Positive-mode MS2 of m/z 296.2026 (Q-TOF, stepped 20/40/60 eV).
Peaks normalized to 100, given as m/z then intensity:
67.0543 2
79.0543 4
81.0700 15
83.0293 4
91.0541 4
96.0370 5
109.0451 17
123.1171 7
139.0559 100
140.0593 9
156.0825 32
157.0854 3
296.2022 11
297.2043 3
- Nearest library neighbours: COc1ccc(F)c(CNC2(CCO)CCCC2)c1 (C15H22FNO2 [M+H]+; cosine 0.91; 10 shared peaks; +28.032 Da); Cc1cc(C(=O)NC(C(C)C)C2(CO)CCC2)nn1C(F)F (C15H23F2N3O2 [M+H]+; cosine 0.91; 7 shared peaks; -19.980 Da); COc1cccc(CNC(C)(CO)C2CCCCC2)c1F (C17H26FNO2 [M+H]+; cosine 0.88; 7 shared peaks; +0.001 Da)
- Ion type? [M+H]+
- Which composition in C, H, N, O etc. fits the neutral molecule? C17H26FNO2
- What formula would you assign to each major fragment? 156.0825 C8H11FNO+, 139.0559 C8H8FO+, 123.1171 C9H15+, 109.0451 C7H6F+, 96.0370 C6H5F+, 83.0293 C5H4F+, 81.0700 C6H9+, 79.0543 C6H7+
- Diagnostic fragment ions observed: 109.0451 = fluorobenzyl, 91.0541 = benzyl/tropylium
- Write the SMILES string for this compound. COc1ccc(F)c(CNC(C)(CO)C2CCCCC2)c1
